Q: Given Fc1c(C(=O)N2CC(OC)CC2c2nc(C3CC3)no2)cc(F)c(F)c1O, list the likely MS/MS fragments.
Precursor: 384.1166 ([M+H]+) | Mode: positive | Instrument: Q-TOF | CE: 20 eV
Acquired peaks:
<peaks>
100.0761  2% C5H10NO+
175.0007  27% C7H2F3O2+
242.0431  3% C11H7F3NO2+
274.0691  100% C12H11F3NO3+
384.1176  51% C17H17F3N3O4+
</peaks>
Collision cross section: 184.8
